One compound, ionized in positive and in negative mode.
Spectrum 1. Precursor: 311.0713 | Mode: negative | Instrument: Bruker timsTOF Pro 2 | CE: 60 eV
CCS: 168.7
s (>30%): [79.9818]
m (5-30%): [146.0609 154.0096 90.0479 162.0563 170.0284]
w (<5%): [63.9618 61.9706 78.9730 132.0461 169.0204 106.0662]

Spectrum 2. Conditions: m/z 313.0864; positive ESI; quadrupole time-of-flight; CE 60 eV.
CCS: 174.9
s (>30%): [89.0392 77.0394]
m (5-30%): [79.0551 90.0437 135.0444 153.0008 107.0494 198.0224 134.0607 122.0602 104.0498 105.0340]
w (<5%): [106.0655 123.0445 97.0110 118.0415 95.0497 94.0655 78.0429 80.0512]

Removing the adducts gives 312.0786 from 311.0713 as [M-H]-, 312.0791 from 313.0864 as [M+H]+.
{"formula": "C13H16N2O5S", "fragments": "from the [M+H]+ precursor, 198.0224 C8H8NO3S+, 153.0008 C7H5O2S+, 134.0607 C8H8NO+, 89.0392 C7H5+, 77.0394 C6H5+", "smiles": "c1cc(S(N)(=O)=O)c(C)cc1C(=O)N1CCC(C(=O)O)C1"}
